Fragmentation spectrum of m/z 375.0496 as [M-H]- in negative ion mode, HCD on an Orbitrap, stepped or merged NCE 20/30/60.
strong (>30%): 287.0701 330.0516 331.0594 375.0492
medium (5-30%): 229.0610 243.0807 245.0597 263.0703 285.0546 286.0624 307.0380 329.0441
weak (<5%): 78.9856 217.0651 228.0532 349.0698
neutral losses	CO2 (carbon dioxide) to 331.0594, CH2O2 (formic acid (or H2O + CO)) to 329.0441
formula	C21H12O7
smiles	O=C(O)c1ccc2c(c1)C(=O)OC21c2ccc(O)cc2Oc2cc(O)ccc21
name	5-Carboxyfluorescein
